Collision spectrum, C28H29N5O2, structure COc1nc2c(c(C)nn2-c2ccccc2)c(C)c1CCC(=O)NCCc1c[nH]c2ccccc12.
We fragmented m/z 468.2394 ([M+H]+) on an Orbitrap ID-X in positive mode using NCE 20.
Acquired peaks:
# above 30% of base peak
468.2386 [C28H30N5O2+]
# 5-30%
308.1388 [C18H18N3O2+]; 266.1282 [C16H16N3O+]; 144.0801 [C10H10N+]; 243.1123
# below 5%
325.1650 [C18H21N4O2+]
